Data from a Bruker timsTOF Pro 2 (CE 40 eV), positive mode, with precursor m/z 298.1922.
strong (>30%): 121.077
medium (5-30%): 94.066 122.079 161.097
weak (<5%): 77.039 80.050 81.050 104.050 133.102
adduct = [M+H]+
formula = C18H23N3O
precursor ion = C18H24N3O+
fragments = 161.097 C11H13O+; 121.077 C7H9N2+; 94.066 C6H8N+
rdbe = 9
smiles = CC(C)(C)c1cccc(C(=O)NC2CCc3cn[nH]c3C2)c1
